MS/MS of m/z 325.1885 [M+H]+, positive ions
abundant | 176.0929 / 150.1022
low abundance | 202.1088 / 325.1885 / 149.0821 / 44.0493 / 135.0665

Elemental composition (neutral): C16H20N8
Proposed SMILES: CCc1cnc(N2CCN(c3ncnc4c3ncn4C)CC2)nc1
Assigned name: 6-[4-(5-ethylpyrimidin-2-yl)piperazin-1-yl]-9-methyl-9H-purine
Instrument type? Orbitrap ID-X
Which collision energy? NCE 45
